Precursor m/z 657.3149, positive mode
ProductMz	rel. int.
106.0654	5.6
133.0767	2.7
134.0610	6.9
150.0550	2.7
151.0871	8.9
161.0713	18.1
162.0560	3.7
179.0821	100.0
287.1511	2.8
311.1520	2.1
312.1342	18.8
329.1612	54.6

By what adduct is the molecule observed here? [2M+H]+. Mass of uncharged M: 328.1535. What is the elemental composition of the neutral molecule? C17H20N4O3. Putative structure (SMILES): c1c(NC(C)=O)cccc1NC(=O)c1ncoc1C1CCNCC1. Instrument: Bruker timsTOF Pro 2. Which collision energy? 60 eV. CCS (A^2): 256.4.
